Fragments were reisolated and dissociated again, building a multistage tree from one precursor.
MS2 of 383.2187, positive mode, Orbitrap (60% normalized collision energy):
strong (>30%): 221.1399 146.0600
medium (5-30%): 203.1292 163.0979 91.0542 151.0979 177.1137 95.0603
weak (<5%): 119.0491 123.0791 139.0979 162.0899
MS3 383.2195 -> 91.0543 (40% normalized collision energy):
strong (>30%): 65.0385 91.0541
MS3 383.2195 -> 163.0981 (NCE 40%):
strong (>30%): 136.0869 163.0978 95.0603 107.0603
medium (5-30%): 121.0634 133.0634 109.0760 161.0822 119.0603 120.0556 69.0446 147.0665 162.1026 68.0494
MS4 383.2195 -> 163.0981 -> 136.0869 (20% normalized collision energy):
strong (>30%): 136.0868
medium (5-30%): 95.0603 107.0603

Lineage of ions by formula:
C20H27N6O2+ -(C13H20N6O2)-> C7H7+
C20H27N6O2+ -(C12H16N2O2)-> C8H11N4+ -(CHN)-> C7H10N3+
Adduct	[M+H]+
Formula	C20H26N6O2
Smiles	COc1ccc(CNCC2CC(O)CN2c2cc(N(C)C)ncn2)cc1C#N
